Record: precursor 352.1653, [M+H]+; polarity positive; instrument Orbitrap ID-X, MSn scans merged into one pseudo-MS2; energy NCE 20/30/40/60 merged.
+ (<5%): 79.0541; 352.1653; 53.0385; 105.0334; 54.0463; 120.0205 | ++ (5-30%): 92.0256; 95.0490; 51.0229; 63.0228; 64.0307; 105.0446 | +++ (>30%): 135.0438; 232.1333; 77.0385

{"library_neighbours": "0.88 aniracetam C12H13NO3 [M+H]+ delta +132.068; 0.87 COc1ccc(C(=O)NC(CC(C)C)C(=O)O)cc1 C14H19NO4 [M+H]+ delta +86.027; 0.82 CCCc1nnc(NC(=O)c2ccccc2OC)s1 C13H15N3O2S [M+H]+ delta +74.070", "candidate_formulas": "C20H21N3O3 (-0.8 ppm), C14H26ClF4NO2 (-2.3 ppm), C13H26FN5OS2 (+5.0 ppm); 26 CHNOPSFCl formulas within 5 ppm", "formula": "C20H21N3O3", "fragments": "232.1333 C14H18NO2+, 135.0438 C8H7O2+, 95.0490 C6H7O+, 92.0256 C6H4O+, 77.0385 C6H5+, 64.0307 C5H4+, 63.0228 C5H3+, 51.0229 C4H3+", "smiles": "COc1ccccc1C(=O)N1CCCC(COc2cc(C#N)ccn2)C1"}
